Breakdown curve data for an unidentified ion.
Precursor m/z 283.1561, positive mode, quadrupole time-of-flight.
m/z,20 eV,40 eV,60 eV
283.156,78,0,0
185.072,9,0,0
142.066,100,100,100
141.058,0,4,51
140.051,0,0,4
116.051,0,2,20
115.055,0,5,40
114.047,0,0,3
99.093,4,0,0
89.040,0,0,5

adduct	[M+H]+
fragments	142.066 C10H8N+; 141.058 C10H7N+
formula	C16H18N4O
smiles	CCCCc1nnc(NCc2cccc3cccnc23)o1
